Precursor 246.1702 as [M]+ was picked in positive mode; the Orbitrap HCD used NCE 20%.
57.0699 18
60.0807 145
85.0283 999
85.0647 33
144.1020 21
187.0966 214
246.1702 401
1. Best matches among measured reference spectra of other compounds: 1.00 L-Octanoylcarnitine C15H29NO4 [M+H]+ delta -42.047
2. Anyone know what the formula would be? C12H24NO4+
3. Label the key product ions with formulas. 187.0966 C9H15O4+, 85.0283 C4H5O2+, 60.0807 C3H10N+
4. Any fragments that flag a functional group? 85.0283 = acylcarnitine marker, 60.0807 = protonated trimethylamine
5. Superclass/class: Fatty Acyls / Fatty acid esters
6. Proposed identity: Valerylcarnitine
7. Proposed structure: C[N+](C)(C)CC(CC(=O)O)OC(=O)CCCC
